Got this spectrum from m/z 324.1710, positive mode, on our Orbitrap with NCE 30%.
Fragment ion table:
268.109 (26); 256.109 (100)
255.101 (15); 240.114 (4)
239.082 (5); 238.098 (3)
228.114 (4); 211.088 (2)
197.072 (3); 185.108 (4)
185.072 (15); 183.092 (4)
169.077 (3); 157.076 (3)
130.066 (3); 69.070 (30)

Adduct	[M+H]+
Candidate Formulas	C19H21N3O2 (+1.1 ppm), C16H25ClF3N (+3.0 ppm), C9H22FN9OS (-4.6 ppm), C18H26ClNO2 (-4.6 ppm); 15 CHNOPSFCl formulas within 5 ppm
Formula	C19H21N3O2
Fragments	268.109 C15H14N3O2+, 256.109 C14H14N3O2+, 255.101 C14H13N3O2+, 185.072 C11H9N2O+, 69.070 C5H9+
Smiles	O=C1NC(=Cc2c(C(C)(C)C=C)[nH]c3ccccc23)C(=O)NC1C
Name	neoechinulin A
Main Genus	Aspergillus
